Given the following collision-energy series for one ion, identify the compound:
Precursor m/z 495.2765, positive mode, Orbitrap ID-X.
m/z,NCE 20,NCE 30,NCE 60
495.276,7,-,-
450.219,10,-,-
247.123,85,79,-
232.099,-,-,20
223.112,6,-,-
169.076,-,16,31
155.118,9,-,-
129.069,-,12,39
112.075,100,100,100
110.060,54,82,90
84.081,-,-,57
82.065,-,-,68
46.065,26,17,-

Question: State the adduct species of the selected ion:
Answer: [M+H]+
Question: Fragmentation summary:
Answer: 247.123 C17H15N2+; 232.099 C16H12N2+; 169.076 C11H9N2+; 129.069 C10H9+; 112.075 C6H10NO+; 110.060 C6H8NO+; 84.081 C5H10N+; 82.065 C5H8N+
Question: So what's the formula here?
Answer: C31H34N4O2
Question: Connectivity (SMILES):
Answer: CCC(=C(c1ccc(OCCNCC=CC(=O)N(C)C)cc1)c1ccc2[nH]ncc2c1)c1ccccc1
